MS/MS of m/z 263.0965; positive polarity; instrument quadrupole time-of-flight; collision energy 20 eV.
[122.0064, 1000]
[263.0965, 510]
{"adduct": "[M+H]+", "formula": "C12H14N4OS", "fragments": "122.0064 C6H4NS+", "smiles": "CC(C)(C)c1nnc(NCc2cc(C#N)cs2)o1"}
